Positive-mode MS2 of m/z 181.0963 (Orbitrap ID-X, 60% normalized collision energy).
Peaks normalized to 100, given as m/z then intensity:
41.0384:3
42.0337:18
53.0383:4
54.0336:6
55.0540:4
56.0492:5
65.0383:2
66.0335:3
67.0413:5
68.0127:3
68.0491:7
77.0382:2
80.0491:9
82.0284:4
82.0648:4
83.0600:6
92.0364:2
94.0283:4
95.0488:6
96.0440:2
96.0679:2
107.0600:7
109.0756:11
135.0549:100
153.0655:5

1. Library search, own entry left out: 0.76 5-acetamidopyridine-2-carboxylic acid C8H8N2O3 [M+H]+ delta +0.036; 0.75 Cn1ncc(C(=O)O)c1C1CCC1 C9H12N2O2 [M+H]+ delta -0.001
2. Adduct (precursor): [M+H]+
3. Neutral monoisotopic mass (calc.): 180.0899
4. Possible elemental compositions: C4H13ClN6 (0.0 ppm), C9H12N2O2 (-4.7 ppm)
5. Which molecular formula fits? C9H12N2O2
6. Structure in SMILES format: Cn1cc(C(=O)O)c(C2CCC2)n1
